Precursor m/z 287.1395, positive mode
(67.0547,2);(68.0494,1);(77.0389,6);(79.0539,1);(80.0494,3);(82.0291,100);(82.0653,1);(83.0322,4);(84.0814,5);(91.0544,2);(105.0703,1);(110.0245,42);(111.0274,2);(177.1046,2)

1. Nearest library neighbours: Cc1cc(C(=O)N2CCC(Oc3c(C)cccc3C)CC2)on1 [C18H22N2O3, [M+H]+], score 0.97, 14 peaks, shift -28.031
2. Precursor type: [M+H]+
3. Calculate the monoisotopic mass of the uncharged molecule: 286.1317
4. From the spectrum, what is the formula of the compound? C16H18N2O3
5. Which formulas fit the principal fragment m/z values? 110.0245 C5H4NO2+; 84.0814 C5H10N+; 82.0291 C4H4NO+; 77.0389 C6H5+
6. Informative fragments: 84.0814 = tetrahydropyridinium (piperidine type); 77.0389 = phenyl
7. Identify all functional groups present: amide; benzene ring; piperidine
8. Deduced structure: Cc1cc(C(=O)N2CCC(Oc3ccccc3)CC2)on1
9. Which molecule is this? 1-(3-methyl-1,2-oxazole-5-carbonyl)-4-phenoxypiperidine
10. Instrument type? Bruker timsTOF Pro 2
11. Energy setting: 60 eV
12. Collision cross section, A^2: 170.0
